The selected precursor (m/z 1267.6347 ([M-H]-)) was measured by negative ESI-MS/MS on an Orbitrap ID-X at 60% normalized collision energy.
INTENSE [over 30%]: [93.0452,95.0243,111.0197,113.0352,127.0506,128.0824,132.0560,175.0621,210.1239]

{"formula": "C59H84N18O14", "name": "goserelin", "smiles": "CC(C)CC(NC(=O)C(COC(C)(C)C)NC(=O)C(Cc1ccc(O)cc1)NC(=O)C(CO)NC(=O)C(Cc1c[nH]c2ccccc12)NC(=O)C(Cc1cnc[nH]1)NC(=O)C1CCC(=O)N1)C(=O)NC(CCCN=C(N)N)C(=O)N1CCCC1C(=O)NNC(N)=O"}
